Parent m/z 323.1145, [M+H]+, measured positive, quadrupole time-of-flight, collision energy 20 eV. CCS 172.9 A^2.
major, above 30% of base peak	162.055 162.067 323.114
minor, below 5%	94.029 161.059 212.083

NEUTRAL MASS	322.1066
FORMULA	C17H14N4O3
PRECURSOR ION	C17H15N4O3+
FRAGMENTS	162.067 C8H8N3O+; 162.055 C9H8NO2+
RDBE	13
SMILES	Cc1oc(-c2ccco2)nc1COc1cccc(-n2cncn2)c1
